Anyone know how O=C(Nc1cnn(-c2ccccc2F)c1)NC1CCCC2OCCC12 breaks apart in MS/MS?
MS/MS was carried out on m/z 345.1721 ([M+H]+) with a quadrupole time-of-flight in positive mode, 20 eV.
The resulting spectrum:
(107.086 4)
(125.096 9)
(142.123 19)
(178.078 18)
(204.057 26)
(221.084 33)
(327.161 2)
(345.172 100)
